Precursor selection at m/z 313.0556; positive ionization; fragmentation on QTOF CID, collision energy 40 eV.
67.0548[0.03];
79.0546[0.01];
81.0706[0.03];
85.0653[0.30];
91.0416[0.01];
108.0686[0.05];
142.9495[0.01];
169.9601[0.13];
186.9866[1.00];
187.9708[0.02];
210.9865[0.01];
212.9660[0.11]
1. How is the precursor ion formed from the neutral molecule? [M+H]+
2. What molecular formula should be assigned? C13H17BrN2O2
3. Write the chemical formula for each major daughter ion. 212.9660 C7H6BrN2O+; 186.9866 C6H8BrN2+; 169.9601 C6H5BrN+; 108.0686 C6H8N2+; 85.0653 C5H9O+; 81.0706 C6H9+
4. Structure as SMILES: C(=O)(CC1CCCCO1)Nc1cc(C)c(Br)cn1
5. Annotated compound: N-(5-bromo-4-methylpyridin-2-yl)-2-(oxan-2-yl)acetamide
